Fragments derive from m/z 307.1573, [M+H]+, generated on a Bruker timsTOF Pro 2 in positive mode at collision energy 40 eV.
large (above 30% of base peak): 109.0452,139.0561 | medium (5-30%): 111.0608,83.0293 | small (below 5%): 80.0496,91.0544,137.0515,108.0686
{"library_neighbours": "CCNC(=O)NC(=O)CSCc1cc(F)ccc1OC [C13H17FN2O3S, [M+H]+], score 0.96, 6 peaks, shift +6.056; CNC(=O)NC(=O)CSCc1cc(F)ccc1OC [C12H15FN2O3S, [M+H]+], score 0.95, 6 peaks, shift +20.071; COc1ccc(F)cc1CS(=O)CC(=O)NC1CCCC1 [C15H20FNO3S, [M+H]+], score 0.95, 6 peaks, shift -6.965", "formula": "C15H19FN4O2", "fragments": "139.0561 C8H8FO+; 111.0608 C7H8F+; 109.0452 C7H6F+", "name": "4-[(3S,4S)-1-[(5-fluoro-2-methoxyphenyl)methyl]-4-methoxypyrrolidin-3-yl]-1H-1,2,3-triazole", "smiles": "COc1ccc(F)cc1CN1CC(OC)C(c2c[nH]nn2)C1"}
